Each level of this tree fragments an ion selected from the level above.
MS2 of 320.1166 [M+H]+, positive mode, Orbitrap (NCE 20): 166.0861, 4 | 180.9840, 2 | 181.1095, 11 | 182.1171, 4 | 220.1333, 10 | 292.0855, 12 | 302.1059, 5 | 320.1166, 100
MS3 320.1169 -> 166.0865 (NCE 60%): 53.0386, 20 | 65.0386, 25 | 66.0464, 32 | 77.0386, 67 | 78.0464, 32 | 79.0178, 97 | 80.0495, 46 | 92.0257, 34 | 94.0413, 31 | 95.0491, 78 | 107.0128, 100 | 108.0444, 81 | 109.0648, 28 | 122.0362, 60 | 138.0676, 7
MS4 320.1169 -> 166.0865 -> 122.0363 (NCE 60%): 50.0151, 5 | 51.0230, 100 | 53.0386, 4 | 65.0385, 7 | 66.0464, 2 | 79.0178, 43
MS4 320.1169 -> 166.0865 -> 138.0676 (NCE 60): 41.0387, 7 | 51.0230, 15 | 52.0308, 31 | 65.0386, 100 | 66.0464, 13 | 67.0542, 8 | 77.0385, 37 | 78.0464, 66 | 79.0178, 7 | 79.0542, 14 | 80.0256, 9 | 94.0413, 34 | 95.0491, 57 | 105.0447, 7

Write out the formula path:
C13H22NO6S+ -(C4H10O4S)-> C9H12NO2+ -(C2H6N)-> C7H6O2+
C13H22NO6S+ -(C4H10O4S)-> C9H12NO2+ -(CH2N)-> C8H10O2+
Question: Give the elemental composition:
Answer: C13H21NO6S
Question: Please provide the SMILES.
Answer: C(O)(CN(CC)c1cc(OC)cc(OC)c1)CS(=O)(=O)O
Question: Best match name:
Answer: DAOS
